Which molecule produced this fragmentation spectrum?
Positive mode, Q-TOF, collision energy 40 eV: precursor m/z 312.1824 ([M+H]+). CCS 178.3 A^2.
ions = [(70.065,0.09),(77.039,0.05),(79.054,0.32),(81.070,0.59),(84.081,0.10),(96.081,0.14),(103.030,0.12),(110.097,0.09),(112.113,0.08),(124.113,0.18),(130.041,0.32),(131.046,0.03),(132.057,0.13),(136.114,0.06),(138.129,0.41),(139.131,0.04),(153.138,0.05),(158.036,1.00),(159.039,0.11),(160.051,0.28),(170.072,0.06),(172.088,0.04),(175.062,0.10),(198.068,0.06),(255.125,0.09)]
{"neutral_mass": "311.1746", "precursor_ion": "C17H22N5O+", "formula": "C17H21N5O", "rdbe": "10", "smiles": "O=C(NCC1CCCCN1C1CC1)c1cnc2nccnc2c1"}
